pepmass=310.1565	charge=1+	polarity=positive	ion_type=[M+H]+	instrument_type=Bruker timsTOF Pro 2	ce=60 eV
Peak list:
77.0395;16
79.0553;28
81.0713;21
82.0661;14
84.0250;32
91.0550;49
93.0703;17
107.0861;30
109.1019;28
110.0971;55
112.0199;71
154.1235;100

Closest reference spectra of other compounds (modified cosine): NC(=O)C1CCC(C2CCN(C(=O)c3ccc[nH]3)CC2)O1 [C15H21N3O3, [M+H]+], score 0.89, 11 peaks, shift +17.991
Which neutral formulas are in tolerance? C15H20FN3O3 (+1.1 ppm), C13H22F3N3S (+1.8 ppm), C11H19N9S (+2.6 ppm), C13H20ClN7 (+7.6 ppm); 27 CHNOPSFCl formulas within 10 ppm
Composition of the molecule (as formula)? C15H20FN3O3
Assign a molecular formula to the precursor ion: C15H21FN3O3+
Assign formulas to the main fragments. 154.1235 C9H16NO+, 112.0199 C5H3FNO+, 110.0971 C7H12N+, 107.0861 C8H11+, 84.0250 C4H3FN+
Double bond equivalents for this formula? 7
Annotation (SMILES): C1CC(C(N)=O)OC1C1CCN(C(=O)c2cc(F)c[nH]2)CC1
